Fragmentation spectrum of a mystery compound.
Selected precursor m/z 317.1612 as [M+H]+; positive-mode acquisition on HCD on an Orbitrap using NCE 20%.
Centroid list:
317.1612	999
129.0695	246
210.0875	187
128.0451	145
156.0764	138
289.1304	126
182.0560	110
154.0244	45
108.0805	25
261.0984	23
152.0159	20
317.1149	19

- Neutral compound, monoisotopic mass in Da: 316.1535
- What's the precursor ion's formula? C16H21N4O3+
- Which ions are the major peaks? 289.1304 C14H17N4O3+, 210.0875 C9H12N3O3+, 156.0764 C6H10N3O2+
- What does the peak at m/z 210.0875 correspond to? C9H12N3O3+
- Characteristic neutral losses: C2H4 (ethylene) to 289.1304
- Provide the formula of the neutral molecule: C16H20N4O3
- Sum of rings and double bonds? 9
- Which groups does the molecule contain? urea; benzene ring; pyrimidine
- Top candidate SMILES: CCOc1ncc(NC(=O)Nc2ccccc2C)c(OCC)n1
